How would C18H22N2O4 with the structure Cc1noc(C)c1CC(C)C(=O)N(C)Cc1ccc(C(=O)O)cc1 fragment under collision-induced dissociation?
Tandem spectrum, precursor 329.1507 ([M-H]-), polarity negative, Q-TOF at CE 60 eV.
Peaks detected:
mz,intensity
77.0409,145
81.0338,88
95.0499,235
96.0460,67
97.0658,999
98.0593,117
108.0472,227
122.0590,86
131.0385,175
134.0241,103
137.0595,129
138.0928,263
146.0616,71
149.0465,82
158.0593,115
CCS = 189.4
